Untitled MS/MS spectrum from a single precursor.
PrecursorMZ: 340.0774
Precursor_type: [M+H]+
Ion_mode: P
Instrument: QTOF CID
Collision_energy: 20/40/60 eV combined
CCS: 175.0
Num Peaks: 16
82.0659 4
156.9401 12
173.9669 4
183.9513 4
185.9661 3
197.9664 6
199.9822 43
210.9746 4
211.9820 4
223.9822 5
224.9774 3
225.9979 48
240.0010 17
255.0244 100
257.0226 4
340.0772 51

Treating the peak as [M+H]+ leaves a neutral of 340.0774 - 1.0073 = 339.0701 Da.
Allowing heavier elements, C13H18BrN5O fits at +1.9 ppm (RDBE 7).
Can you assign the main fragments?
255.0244 C9H12BrN4+, loss of C4H7NO
225.9979 C8H9BrN3+, loss of C5H10N2O
199.9822 C6H7BrN3+, loss of C7H12N2O
197.9664 C6H5BrN3+, loss of C7H14N2O
156.9401 C4H2BrN2+, loss of C9H17N3O
Each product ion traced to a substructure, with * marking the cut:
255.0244 *CN1CCN(c2ncc(Br)cn2)CC1
225.9979 *CCN(CC*)c1ncc(Br)cn1
156.9401 *c1ncc(Br)cn1
Which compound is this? 2-[4-(5-bromopyrimidin-2-yl)piperazin-1-yl]-N-cyclopropylacetamide, C13H18BrN5O, SMILES O=C(CN1CCN(c2ncc(Br)cn2)CC1)NC1CC1.
Positional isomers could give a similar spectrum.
